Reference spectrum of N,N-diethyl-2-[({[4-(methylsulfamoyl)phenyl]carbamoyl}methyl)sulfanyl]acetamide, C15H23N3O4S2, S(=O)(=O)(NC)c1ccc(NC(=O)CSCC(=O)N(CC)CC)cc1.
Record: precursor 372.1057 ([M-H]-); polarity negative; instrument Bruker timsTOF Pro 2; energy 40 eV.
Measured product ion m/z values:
(92.051,9) [C6H6N-]
(92.989,14) [CH3NO2S-]
(107.038,4)
(121.077,2)
(155.005,16) [C6H5NO2S-]
(185.039,100) [C7H9N2O2S-]
(211.018,2) [C8H7N2O3S-]
